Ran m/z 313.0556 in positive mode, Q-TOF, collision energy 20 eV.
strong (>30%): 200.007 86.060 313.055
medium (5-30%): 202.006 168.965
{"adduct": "[M+H]+", "formula": "C13H17BrN2O2", "groups": "amide, alcohol, secondary amine, benzene ring, pyrrolidine, aryl bromide", "smiles": "CN(Cc1ccccc1Br)C(=O)C1CC(O)CN1"}
